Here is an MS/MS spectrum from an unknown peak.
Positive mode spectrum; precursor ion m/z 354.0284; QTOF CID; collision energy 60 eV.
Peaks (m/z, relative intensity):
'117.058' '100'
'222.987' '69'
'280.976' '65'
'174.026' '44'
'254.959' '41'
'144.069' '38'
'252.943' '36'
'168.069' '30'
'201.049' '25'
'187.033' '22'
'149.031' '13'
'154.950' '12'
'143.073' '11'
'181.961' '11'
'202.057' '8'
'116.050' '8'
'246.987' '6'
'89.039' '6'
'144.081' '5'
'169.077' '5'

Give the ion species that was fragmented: [M+H]+. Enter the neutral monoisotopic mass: 353.0197. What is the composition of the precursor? C14H17BrN3OS+. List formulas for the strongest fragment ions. 280.976 C11H10BrN2S+; 254.959 C9H8BrN2S+; 222.987 C9H8BrN2+; 174.026 C9H6N2S+; 144.069 C9H8N2+. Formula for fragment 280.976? C11H10BrN2S+. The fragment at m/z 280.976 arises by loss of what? C3H7NO. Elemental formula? C14H16BrN3OS. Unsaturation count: 8. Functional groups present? amide, thioether, benzene ring, imidazole, aryl bromide. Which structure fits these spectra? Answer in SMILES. CC(Sc1nccn1-c1ccc(Br)cc1)C(=O)N(C)C.
